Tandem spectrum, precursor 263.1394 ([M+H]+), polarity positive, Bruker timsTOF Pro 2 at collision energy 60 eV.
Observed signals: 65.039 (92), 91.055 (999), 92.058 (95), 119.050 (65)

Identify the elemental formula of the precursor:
C14H19N2O3+
Loss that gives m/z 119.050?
C6H12N2O2
Formula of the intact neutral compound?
C14H18N2O3
Compound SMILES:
CNC(=O)C1CN(C(=O)c2ccccc2C)CCO1
